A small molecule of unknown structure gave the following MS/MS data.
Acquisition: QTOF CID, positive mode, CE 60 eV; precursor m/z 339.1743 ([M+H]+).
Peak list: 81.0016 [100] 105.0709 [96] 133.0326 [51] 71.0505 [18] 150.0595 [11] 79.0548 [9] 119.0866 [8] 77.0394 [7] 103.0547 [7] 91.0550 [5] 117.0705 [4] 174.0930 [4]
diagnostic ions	77.0394 = phenyl
formula	C17H26N2O3S
rdbe	6
name	3-[(1-methanesulfonylcyclopropyl)methyl]-1-[2-methyl-2-(4-methylphenyl)propyl]urea
smiles	Cc1ccc(C(C)(C)CNC(=O)NCC2(S(C)(=O)=O)CC2)cc1
